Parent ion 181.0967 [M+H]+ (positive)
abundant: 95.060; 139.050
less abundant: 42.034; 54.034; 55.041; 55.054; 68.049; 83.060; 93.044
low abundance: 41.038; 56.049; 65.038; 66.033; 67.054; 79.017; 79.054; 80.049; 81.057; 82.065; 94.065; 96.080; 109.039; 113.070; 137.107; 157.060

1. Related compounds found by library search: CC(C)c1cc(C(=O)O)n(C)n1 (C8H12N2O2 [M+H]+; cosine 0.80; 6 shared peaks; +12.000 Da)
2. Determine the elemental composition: C9H12N2O2
3. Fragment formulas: 139.050 C6H7N2O2+, 95.060 C5H7N2+, 83.060 C4H7N2+
4. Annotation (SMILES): C1CCc2c(nn(C)c2C(=O)O)C1
5. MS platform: Orbitrap ID-X
6. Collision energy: NCE 60%
